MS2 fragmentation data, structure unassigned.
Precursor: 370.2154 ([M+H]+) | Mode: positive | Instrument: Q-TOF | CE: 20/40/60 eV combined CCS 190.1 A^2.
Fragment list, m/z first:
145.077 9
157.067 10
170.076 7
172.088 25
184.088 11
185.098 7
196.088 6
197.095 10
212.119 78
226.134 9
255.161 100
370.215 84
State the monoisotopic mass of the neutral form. 369.2077. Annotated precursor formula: C19H25FN7+. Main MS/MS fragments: 255.161 C15H19N4+; 226.134 C14H16N3+; 212.119 C13H14N3+; 196.088 C12H10N3+; 184.088 C11H10N3+; 172.088 C10H10N3+; 145.077 C9H9N2+. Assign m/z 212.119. C13H14N3+. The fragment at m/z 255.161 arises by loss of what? C4H6FN3. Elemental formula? C19H24FN7. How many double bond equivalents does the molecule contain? 11. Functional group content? tertiary amine; pyridine; pyrazole. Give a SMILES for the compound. CC1(C)Cc2c(cnn2-c2ccncc2)CN(Cc2ncnn2CCF)C1.
